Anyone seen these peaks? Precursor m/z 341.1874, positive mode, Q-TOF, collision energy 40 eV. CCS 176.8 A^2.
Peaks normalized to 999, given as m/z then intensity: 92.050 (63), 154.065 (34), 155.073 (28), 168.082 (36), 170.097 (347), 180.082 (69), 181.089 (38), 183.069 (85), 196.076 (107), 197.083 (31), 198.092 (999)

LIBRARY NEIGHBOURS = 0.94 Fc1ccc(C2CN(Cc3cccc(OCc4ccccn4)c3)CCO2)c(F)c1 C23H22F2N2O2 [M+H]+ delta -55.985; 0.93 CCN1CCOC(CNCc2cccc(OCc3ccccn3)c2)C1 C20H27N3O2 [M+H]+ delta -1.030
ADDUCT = [M+H]+
CANDIDATE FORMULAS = C13H30ClN4O2P (+1.9 ppm), C14H26F2N2O5 (-2.5 ppm), C20H24F4 (-3.8 ppm), C20H24N2O3 (+4.2 ppm), C17H28N2O3S (-5.7 ppm); 40 CHNOPSFCl formulas within 10 ppm
FORMULA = C20H24N2O3
FRAGMENTS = 198.092 C13H12NO+; 196.076 C13H10NO+; 183.069 C12H9NO+; 181.089 C13H11N+; 180.082 C13H10N+; 170.097 C12H12N+; 168.082 C12H10N+; 92.050 C6H6N+
SMILES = c1ccc(COc2cccc(CN3CCOCC34CCOC4)c2)nc1
NAME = 6-({3-[(pyridin-2-yl)methoxy]phenyl}methyl)-2,9-dioxa-6-azaspiro[4.5]decane
